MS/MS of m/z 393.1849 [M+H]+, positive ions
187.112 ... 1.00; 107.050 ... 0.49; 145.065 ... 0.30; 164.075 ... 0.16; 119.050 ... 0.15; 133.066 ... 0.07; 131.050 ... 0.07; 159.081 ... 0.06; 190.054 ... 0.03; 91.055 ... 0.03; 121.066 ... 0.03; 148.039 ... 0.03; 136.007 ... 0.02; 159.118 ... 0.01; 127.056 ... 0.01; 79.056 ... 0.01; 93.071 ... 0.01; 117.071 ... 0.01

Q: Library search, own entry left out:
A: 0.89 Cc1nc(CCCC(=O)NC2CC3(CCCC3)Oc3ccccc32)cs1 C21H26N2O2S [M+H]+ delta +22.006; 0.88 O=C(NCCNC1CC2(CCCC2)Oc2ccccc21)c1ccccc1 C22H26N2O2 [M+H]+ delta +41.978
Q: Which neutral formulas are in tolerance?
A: C19H26FN4O2P (-0.3 ppm), C20H28N2O4S (+1.6 ppm), C21H29O5P (+6.0 ppm); 102 CHNOPSFCl formulas within 10 ppm
Q: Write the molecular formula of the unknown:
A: C20H28N2O4S
Q: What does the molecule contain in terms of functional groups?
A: sulfone, urea, benzene ring
Q: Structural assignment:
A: CC1CCS(=O)(=O)CCN1C(=O)NC1CC2(CCCC2)Oc2ccccc21
Q: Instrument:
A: Bruker timsTOF Pro 2
Q: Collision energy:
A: 40 eV
Q: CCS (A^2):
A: 191.9
